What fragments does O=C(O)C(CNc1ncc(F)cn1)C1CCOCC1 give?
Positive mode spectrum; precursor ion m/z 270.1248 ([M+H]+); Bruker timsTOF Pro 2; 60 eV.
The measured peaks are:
[72.0250, 5],[77.0139, 10] [C4HN2+],[79.0297, 4],[97.0202, 49] [C4H2FN2+],[99.0360, 48] [C4H4FN2+],[106.0404, 4] [C5H4N3+],[124.0308, 3] [C5H3FN3+],[126.0467, 100] [C5H5FN3+]
